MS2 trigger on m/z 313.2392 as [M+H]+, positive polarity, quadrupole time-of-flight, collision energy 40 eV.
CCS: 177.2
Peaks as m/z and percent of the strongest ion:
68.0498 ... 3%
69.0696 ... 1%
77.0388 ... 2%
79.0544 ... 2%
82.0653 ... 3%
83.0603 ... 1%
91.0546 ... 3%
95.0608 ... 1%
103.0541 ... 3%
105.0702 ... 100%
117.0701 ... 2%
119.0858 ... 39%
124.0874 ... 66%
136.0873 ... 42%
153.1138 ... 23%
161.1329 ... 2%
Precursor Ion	C19H29N4+
Fragments	153.1138 C7H13N4+, 136.0873 C7H10N3+, 124.0874 C6H10N3+, 119.0858 C9H11+, 105.0702 C8H9+
Formula	C19H28N4
Groups	secondary amine; benzene ring
Smiles	Cc1ccccc1C(NCc1nnc(C2CC2)n1C)C(C)(C)C
